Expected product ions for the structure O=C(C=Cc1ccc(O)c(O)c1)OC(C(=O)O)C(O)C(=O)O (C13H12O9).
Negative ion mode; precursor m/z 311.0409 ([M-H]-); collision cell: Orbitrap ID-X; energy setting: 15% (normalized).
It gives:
<peak_mz>135.0449 149.0087 179.0346 311.0399</peak_mz>
<height>4 100 85 2</height>
<ion>"C8H7O2-" "C4H5O6-" "C9H7O4-" "C13H11O9-"</ion>
